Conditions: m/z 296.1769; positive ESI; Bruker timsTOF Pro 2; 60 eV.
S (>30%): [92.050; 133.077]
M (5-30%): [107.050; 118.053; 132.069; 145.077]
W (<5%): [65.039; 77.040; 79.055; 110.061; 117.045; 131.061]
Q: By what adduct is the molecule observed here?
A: [M+H]+
Q: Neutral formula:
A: C18H21N3O
Q: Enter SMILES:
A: Cc1ccc2ncc(CNC(C)Cc3cccc(O)c3)n2c1
